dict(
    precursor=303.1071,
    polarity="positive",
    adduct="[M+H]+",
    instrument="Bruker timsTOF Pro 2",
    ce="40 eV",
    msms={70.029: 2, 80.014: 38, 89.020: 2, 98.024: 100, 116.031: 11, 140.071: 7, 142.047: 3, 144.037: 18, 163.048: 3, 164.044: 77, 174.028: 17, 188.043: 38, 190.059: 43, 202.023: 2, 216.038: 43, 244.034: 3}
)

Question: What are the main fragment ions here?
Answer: 216.038 C8H5F3N3O+; 164.044 C5H5F3N3+; 98.024 C4H4NO2+
Question: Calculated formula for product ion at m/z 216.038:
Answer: C8H5F3N3O+
Question: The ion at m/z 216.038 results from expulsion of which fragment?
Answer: C4H9NO
Question: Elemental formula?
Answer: C12H13F3N4O2
Question: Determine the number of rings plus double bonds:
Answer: 7
Question: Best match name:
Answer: 1-(propan-2-yl)-3-{[6-(trifluoromethyl)pyridazin-3-yl]amino}pyrrolidine-2,5-dione
Question: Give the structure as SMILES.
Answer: N(c1ccc(C(F)(F)F)nn1)C1CC(=O)N(C(C)C)C1=O
